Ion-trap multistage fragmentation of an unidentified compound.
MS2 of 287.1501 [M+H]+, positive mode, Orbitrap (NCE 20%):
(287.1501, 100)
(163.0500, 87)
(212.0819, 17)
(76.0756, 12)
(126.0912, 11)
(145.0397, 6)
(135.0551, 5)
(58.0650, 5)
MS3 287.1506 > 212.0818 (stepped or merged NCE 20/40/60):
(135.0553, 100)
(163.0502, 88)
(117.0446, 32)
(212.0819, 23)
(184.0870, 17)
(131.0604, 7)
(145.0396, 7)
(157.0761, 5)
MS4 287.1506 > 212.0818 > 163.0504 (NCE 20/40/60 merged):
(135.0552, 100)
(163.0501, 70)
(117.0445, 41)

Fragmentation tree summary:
C15H19N4O2+ -(C3H9NO)-> C12H10N3O+
From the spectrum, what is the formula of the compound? C15H18N4O2. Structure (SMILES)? CN1CCOC2CN(C(=O)c3ccc4cc[nH]c4n3)CC21.
